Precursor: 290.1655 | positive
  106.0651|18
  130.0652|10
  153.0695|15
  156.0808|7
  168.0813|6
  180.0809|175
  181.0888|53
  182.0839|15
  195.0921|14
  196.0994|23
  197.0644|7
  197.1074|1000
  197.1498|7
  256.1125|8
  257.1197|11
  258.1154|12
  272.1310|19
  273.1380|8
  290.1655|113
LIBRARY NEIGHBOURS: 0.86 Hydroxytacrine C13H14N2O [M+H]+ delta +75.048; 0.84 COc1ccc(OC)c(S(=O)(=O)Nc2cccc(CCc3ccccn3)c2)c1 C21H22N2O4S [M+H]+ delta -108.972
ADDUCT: [M+H]+
NEUTRAL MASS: 289.1579
CANDIDATE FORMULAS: C19H19N3 (+1.1 ppm), C11H20F5N3 (+1.7 ppm), C9H17F2N9 (+2.5 ppm), C11H23N5O2S (+3.4 ppm), C8H22ClF2N7 (-3.8 ppm); 6 CHNOPSFCl formulas within 5 ppm
FORMULA: C19H19N3
RDBE: 12
SMILES: Nc1ccc(C(c2ccc(N)cc2)c2ccc(N)cc2)cc1
INSTRUMENT: Orbitrap ID-X
COLLISION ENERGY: NCE 45%
